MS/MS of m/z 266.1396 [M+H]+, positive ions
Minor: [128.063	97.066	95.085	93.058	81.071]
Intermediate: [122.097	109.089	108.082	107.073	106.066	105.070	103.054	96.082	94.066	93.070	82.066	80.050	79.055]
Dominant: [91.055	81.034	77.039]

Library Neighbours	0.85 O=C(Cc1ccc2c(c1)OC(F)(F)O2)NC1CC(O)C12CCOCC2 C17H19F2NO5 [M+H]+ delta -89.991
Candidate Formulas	C14H19NO4 (+3.5 ppm), C12H24FNS2 (-4.1 ppm), C12H16FN5O (-5.9 ppm); 14 CHNOPSFCl formulas within 10 ppm
Formula	C14H19NO4
Groups	amide, alcohol, furan
Smiles	O=C(Cc1ccoc1)NC1CC(O)C12CCOCC2
Instrument	Bruker timsTOF Pro 2
Collision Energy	60 eV
Ccs	157.1
